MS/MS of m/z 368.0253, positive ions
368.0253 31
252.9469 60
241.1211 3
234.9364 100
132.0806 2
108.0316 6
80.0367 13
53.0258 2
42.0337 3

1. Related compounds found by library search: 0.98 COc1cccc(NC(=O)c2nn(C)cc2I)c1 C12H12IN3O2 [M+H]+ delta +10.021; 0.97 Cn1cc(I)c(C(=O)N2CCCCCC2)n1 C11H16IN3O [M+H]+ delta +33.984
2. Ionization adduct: [M+H]+
3. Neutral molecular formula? C14H14IN3O
4. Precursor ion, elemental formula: C14H15IN3O+
5. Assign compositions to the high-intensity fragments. 234.9364 C5H4IN2O+, 108.0316 C5H4N2O+, 80.0367 C4H4N2+
6. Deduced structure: CC1Cc2ccccc2N1C(=O)c1nn(C)cc1I
7. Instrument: Orbitrap ID-X
8. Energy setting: merged NCE 20/30/60
